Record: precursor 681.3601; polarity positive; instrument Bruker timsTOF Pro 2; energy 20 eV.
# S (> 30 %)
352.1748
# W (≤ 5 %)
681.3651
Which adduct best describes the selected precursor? [2M+Na]+
What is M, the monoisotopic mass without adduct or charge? 329.1852
Deduce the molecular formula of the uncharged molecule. C17H23N5O2
Degrees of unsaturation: 9
